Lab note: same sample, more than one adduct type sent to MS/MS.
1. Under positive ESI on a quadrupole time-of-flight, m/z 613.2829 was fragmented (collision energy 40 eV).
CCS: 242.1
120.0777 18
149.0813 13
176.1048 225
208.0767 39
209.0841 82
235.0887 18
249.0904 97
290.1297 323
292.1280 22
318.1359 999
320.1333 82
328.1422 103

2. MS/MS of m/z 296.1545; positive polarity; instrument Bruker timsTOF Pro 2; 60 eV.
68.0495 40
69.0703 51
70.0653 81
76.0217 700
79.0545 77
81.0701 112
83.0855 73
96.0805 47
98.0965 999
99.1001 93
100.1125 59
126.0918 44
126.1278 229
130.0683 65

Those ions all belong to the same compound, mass 295.1468 from 613.2829 as [2M+Na]+, 295.1472 from 296.1545 as [M+H]+.
Formula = C13H21N5OS
Fragments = from the [2M+Na]+ precursor, 318.1359 C13H21N5NaOS+, 208.0767 C9H15NNaOS+, 176.1048 C9H15NNaO+
Smiles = C1CCCCCN1C(=O)C(C)Sc1nnnn1CC=C
